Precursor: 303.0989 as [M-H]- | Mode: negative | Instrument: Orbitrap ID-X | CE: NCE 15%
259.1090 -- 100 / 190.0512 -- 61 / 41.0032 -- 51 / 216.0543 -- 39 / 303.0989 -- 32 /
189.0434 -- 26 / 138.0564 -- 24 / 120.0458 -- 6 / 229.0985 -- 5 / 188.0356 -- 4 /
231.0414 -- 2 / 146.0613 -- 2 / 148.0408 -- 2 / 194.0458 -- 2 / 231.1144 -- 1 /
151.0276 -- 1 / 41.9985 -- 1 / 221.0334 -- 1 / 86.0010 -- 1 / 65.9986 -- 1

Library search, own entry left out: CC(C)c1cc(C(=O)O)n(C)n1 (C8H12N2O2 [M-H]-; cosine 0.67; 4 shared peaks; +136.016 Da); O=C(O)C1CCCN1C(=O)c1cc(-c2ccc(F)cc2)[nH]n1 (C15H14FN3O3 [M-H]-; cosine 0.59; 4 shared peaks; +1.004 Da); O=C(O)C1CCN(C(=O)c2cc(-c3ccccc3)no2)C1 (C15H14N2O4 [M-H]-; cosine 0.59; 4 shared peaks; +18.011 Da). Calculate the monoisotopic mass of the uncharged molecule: 304.1059. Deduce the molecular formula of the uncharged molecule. C15H16N2O5. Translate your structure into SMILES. CC(C)c1cc(C(=O)N2CCc3occc3C2C(=O)O)on1.
